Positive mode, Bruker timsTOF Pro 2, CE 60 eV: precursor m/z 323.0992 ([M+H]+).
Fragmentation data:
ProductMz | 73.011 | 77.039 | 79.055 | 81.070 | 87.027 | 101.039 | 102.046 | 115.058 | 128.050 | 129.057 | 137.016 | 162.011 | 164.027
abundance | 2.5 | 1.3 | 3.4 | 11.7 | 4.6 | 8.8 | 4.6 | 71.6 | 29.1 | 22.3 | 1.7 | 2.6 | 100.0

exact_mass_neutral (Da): 322.0907. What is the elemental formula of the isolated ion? C16H20ClN2OS+. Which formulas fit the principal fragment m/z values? 164.027 C9H7ClN+, 129.057 C9H7N+, 128.050 C9H6N+, 115.058 C6H11S+, 81.070 C6H9+. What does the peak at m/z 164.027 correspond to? C9H7ClN+. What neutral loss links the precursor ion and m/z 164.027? C7H13NOS. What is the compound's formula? C16H19ClN2OS. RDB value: 8. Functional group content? amide; thioether; benzene ring; indole; aryl chloride. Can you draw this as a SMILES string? C1CC(CNC(=O)Cc2c[nH]c3ccc(Cl)cc23)CCS1.
